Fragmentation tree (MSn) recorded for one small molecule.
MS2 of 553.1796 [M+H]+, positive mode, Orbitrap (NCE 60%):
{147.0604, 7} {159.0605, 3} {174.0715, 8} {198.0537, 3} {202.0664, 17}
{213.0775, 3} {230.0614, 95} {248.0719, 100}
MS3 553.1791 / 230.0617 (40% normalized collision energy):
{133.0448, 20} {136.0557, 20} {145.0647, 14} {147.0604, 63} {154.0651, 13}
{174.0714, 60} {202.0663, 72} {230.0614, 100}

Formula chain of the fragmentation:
C30H23F2N6O3+, minus C17H14FN5O gives C13H9FNO2+
- Predicted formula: C30H22F2N6O3
- Is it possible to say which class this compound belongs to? Anilides
- Elucidated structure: n1cc2cc(Oc3ccc(NC(=O)c4ccc(C)n(-c5ccc(F)cc5)c4=O)cc3F)c(-c3cn[nH]c3)cc2n1C
- Which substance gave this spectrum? Merestinib
